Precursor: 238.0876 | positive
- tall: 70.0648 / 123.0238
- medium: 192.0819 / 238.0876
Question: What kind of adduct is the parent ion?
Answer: [M+H]+
Question: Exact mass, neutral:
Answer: 237.0801
Question: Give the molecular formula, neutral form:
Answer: C12H12FNO3
Question: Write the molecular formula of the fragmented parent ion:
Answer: C12H13FNO3+
Question: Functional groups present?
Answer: carboxylic acid, amide, benzene ring, pyrrolidine, aryl fluoride
Question: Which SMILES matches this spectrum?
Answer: O=C(O)C1CCCN1C(=O)c1ccc(F)cc1
Question: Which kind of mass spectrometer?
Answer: Orbitrap ID-X
Question: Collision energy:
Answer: NCE 20
